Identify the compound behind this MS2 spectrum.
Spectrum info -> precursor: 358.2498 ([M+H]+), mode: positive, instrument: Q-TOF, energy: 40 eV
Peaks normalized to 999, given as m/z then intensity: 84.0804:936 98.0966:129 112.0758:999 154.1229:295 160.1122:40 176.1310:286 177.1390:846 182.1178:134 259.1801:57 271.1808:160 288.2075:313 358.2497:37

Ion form [M+H]+; neutral M computed as 358.2498 - 1.0073 = 357.2425.
Only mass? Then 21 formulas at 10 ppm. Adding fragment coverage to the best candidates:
C18H32FN3O3 -0.7 ppm, 64%
C21H31N3O2 +2.5 ppm, 76%
C16H32ClN7 +4.9 ppm, 41%
C14H28FN9O +6.8 ppm, 74%
C18H35N3O2S -6.9 ppm, 64%
C21H31N3O2 was retained as the molecular formula: +2.5 ppm, RDBE 8, best fragment agreement.
Fragment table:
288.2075 C17H26N3O+, loss of C4H6O
177.1390 C11H17N2+, loss of C10H15NO2
154.1229 C9H16NO+, loss of C12H16N2O
112.0758 C6H10NO+, loss of C15H22N2O
84.0804 C5H10N+, loss of C16H22N2O2; tetrahydropyridinium (piperidine type)
Assign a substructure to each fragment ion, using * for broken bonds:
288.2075 *N1CCCC(C(=O)N2CCCCCC2c2ccncc2)C1
177.1390 *N1CCCCCC1c1ccncc1
154.1229 *C1CCCN(C(=O)C(C)C)C1
84.0804 *C1CCCN(*)C1
With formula C21H31N3O2, the structure that explains the spectrum is CC(C)C(=O)N1CCCC(C(=O)N2CCCCCC2c2ccncc2)C1.
